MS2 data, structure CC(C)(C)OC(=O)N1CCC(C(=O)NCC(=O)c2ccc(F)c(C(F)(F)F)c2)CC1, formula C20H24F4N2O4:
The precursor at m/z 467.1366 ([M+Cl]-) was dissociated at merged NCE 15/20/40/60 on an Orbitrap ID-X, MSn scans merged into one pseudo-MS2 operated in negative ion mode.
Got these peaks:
ProductMz|height
41.998|13
163.017|100
167.082|32
180.026|25
200.032|12
220.038|91
303.111|6
304.095|14
313.095|10
331.106|80
431.157|63
467.134|26
